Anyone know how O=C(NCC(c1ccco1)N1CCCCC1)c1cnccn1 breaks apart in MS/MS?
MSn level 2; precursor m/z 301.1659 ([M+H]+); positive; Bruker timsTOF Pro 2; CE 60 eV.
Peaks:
strong (>30%): 79.029
medium (5-30%): 65.038 80.049 81.033 86.096 109.052 171.054 198.066
weak (<5%): 93.034 107.024 116.049 117.045 118.028 129.045 143.060 169.063 170.071
